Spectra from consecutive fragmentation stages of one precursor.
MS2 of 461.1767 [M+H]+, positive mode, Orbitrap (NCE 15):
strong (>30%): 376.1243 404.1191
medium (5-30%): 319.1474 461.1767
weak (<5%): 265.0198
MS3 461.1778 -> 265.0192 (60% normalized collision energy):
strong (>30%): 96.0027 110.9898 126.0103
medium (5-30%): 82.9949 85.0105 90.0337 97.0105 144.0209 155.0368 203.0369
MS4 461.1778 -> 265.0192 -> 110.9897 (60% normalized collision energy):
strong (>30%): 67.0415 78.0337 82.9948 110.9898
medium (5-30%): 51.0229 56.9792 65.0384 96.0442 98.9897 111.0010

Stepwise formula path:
C23H30ClN4O2S+ -(C11H20N2O)-> C12H10ClN2OS+ -(C7H7ClN2)-> C5H3OS+
{"formula": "C23H29ClN4O2S", "smiles": "Cc1ncc(Cl)cc1NCc1ccc(C(=O)NC(CC2CCCC2)C(=O)NC2CC2)s1"}
